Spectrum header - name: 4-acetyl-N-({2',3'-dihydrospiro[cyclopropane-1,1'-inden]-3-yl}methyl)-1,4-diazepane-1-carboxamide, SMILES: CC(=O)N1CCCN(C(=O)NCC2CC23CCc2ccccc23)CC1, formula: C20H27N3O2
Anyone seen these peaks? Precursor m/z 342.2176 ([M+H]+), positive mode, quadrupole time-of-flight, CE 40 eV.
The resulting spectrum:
mz = np.array([72.045, 73.076, 84.081, 99.056, 99.092, 100.076, 101.108, 115.055, 126.092, 127.087, 129.071, 143.119, 157.102, 169.098, 200.108])
intensity = np.array([49, 24, 123, 31, 50, 1000, 635, 40, 122, 774, 185, 654, 99, 63, 49])
label = ["C3H6NO+", "C3H9N2+", "C5H10N+", "C4H7N2O+", "C5H11N2+", "C5H10NO+", "C5H13N2+", "C9H7+", "C7H12NO+", "C6H11N2O+", "C10H9+", "C7H15N2O+", "C12H13+", "C8H13N2O2+", "C13H14NO+"]
Collision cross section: 173.9
